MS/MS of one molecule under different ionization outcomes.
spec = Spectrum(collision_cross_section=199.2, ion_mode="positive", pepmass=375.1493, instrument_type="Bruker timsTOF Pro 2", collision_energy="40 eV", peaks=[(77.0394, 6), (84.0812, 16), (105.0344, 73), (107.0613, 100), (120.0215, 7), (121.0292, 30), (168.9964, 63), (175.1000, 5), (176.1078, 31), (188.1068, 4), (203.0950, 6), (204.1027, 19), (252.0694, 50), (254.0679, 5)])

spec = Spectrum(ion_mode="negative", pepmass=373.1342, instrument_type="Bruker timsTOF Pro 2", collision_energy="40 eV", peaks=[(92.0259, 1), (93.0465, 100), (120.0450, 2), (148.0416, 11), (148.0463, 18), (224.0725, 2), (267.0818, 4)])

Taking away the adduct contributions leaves 374.1420 from 375.1493 as [M+H]+, 374.1415 from 373.1342 as [M-H]-.
Formula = C18H22N4O3S
Fragments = from the [M+H]+ precursor, 252.0694 C12H14NO3S+; 168.9964 C7H5O3S+; 107.0613 C6H7N2+; 105.0344 C7H5O+; 84.0812 C5H10N+
Smiles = O=C(NCCc1cnccn1)c1cccc(S(=O)(=O)N2CCCCC2)c1
Name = 3-(piperidine-1-sulfonyl)-N-[2-(pyrazin-2-yl)ethyl]benzamide
